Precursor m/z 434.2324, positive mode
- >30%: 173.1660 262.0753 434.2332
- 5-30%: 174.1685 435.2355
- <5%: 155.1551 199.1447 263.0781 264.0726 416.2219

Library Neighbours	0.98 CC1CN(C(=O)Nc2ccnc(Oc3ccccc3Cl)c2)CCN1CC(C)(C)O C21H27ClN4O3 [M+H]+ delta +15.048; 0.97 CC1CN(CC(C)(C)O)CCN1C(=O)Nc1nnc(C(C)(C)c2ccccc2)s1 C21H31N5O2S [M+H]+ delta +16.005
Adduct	[M+H]+
Neutral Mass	433.2245
Formula	C22H32ClN5O2
Fragments	262.0753 C13H13ClN3O+, 173.1660 C9H21N2O+, 155.1551 C9H19N2+
Groups	alcohol, tertiary amine, urea, benzene ring, piperazine, pyrazole, aryl chloride
Smiles	CC(C)c1c(NC(=O)N2CCN(CC(C)(C)O)C(C)C2)cnn1-c1ccccc1Cl
Instrument	Bruker timsTOF Pro 2
Collision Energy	20 eV
Ccs	206.0
